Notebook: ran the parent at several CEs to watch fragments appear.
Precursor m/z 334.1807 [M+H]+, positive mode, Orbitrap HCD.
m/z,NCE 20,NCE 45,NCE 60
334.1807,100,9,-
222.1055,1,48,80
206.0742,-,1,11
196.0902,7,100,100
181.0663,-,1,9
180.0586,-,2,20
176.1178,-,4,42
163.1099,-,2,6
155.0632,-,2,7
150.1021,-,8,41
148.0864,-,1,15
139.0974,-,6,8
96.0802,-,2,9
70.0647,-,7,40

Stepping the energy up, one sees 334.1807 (C15H24N7S+) lose its lead to 196.0902 (C9H14N3S+).
{"fragments": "222.1055 C11H16N3S+, 206.0742 C10H12N3S+, 196.0902 C9H14N3S+, 180.0586 C8H10N3S+, 176.1178 C10H14N3+, 150.1021 C8H12N3+, 148.0864 C8H10N3+, 70.0647 C4H8N+", "formula": "C15H23N7S", "smiles": "CCc1cc(N2CCN(CCn3nccn3)CC2)nc(SC)n1"}
